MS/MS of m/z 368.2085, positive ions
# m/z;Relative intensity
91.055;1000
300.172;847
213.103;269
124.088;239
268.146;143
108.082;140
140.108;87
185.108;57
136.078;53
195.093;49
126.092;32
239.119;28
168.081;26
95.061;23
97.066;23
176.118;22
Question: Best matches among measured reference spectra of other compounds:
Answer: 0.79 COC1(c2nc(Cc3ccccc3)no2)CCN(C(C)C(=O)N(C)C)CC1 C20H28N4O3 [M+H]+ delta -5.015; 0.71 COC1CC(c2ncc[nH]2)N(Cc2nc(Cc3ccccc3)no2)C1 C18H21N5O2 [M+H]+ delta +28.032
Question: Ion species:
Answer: [M+H]+
Question: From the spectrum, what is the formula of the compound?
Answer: C20H25N5O2
Question: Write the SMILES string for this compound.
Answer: COC1(c2nc(Cc3ccccc3)no2)CCN(CCn2cccn2)CC1
Question: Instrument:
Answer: Bruker timsTOF Pro 2
Question: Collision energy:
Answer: 40 eV
Question: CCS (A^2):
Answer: 194.8
